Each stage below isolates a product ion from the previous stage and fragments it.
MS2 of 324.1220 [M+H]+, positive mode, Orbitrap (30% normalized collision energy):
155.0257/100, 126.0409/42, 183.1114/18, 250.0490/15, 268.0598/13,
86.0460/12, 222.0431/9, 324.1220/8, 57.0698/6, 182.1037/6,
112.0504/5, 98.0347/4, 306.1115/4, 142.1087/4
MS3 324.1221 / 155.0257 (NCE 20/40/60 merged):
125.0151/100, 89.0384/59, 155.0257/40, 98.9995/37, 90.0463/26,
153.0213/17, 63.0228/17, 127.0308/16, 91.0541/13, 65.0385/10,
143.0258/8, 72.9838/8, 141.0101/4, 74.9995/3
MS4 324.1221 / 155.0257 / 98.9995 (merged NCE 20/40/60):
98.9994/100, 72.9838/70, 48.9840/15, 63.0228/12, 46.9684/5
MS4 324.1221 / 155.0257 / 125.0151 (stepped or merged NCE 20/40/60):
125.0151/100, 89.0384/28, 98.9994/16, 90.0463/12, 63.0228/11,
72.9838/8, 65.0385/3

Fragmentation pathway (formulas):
C14H19ClN5O2+, minus C6H11N5O gives C8H8ClO+, minus C3H4O gives C5H4Cl+
C14H19ClN5O2+, minus C6H11N5O gives C8H8ClO+, minus CH2O gives C7H6Cl+
{"formula": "C14H18ClN5O2", "smiles": "CCCCn1nnc(NC(=O)COc2ccc(Cl)cc2C)n1", "name": "N-(2-butyl-2H-tetrazol-5-yl)-2-(4-chloro-2-methylphenoxy)acetamide"}
